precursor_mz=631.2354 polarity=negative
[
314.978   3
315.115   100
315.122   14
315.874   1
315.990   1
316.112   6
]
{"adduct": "[2M-H]-", "formula": "C17H17FN2O3", "instrument": "Bruker timsTOF Pro 2", "collision_energy": "20 eV", "ccs": "284.6"}
